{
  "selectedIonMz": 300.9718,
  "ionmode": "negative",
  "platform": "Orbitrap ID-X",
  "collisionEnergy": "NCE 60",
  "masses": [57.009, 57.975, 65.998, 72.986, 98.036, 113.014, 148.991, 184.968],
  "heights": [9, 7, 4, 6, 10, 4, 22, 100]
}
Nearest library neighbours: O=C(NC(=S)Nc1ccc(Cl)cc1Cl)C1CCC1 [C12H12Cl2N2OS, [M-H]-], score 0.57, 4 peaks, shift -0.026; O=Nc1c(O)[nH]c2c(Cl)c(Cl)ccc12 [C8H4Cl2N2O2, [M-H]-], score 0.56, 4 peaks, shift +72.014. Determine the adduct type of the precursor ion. [M-H]-. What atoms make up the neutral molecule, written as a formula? C10H8Cl2N4OS. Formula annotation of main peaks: 98.036 C3H4N3O-, 72.986 CHN2S-, 65.998 C3NO-, 57.975 CNS-, 57.009 CHN2O-. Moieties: amide, aniline nitrogen, nitrile, benzene ring, aryl chloride. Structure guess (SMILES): N#CCC(=O)NNC(=S)Nc1ccc(Cl)c(Cl)c1. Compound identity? iKIX1.
